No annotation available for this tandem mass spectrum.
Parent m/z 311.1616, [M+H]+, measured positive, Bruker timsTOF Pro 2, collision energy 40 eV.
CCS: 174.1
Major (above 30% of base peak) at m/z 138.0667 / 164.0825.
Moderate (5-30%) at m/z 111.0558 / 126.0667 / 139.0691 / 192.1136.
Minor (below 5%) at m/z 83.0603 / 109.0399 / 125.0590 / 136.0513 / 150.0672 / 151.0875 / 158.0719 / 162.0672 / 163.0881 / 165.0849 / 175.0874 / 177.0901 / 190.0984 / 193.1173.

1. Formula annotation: C16H18N6O
2. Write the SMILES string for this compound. Cn1ccnc(N2CCC(Nc3ccc(C#N)cn3)CC2)c1=O
